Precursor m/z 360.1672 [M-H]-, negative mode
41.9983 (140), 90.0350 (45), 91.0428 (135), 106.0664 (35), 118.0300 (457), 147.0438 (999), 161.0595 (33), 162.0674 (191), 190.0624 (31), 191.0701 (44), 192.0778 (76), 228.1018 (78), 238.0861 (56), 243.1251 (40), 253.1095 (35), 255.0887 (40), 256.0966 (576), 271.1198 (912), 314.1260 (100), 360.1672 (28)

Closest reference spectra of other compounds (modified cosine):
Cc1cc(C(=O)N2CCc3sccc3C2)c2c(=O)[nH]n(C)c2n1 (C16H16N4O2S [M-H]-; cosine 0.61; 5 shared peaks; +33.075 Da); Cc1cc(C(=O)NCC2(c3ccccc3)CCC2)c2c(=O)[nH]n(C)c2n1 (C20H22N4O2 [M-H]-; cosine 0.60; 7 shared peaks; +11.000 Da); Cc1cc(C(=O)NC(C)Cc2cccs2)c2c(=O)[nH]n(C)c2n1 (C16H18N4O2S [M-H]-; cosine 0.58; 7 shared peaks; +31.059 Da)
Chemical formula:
C17H23N5O4
Main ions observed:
271.1198 C14H15N4O2-; 162.0674 C8H8N3O-; 147.0438 C7H5N3O-
Substructures:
amide; carbamate; pyridine; piperidine; pyrazole
Translate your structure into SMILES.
CCOC(=O)NC1CCN(C(=O)c2cc(C)nc3c2c(=O)[nH]n3C)CC1
Instrument:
Orbitrap ID-X, MSn scans merged into one pseudo-MS2
Energy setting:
stepped or merged NCE 15/20/30/40/60
